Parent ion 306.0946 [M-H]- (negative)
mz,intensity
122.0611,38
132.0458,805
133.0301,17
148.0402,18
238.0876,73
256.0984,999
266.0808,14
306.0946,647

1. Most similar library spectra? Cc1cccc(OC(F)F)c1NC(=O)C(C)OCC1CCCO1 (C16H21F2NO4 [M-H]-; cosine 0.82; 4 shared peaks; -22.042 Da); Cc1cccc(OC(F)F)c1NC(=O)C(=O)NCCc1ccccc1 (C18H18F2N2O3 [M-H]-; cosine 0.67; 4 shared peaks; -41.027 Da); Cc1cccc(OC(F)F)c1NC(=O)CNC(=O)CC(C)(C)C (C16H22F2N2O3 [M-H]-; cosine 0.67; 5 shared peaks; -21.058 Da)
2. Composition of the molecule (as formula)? C16H15F2NO3
3. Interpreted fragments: 256.0984 C15H14NO3-, 238.0876 C15H12NO2-, 132.0458 C8H6NO-
4. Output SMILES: Cc1cccc(OC(F)F)c1NC(=O)C1CC1c1ccco1
5. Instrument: Bruker timsTOF Pro 2
6. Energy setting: 20 eV
7. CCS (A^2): 167.8
